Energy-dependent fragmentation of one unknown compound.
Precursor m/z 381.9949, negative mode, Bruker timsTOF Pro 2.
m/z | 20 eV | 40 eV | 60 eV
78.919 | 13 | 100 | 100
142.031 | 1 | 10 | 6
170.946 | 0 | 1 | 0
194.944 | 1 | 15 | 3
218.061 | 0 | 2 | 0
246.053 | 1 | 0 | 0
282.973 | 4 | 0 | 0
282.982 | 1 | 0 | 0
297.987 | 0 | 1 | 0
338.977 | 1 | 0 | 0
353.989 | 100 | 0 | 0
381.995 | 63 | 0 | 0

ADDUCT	[M-H]-
FRAGMENTS	194.944 C8H4BrO-, 78.919 Br-
FORMULA	C16H10BrN5O2
SMILES	c1(-c2nnn[nH]2)cccc(NC(=O)c2cc3cc(Br)ccc3o2)c1
NAME	5-bromo-N-[3-(1H-1,2,3,4-tetrazol-5-yl)phenyl]-1-benzofuran-2-carboxamide
